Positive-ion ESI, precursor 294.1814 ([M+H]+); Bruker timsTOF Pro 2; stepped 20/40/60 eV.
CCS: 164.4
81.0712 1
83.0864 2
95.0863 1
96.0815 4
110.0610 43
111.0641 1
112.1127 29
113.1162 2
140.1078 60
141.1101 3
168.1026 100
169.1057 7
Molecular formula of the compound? C15H23N3O3
Annotation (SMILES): C1CCCCN(CC(=O)NCc2oc(C)nc2C)C(=O)C1
Which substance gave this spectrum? N-[(2,4-dimethyl-1,3-oxazol-5-yl)methyl]-2-(2-oxoazocan-1-yl)acetamide
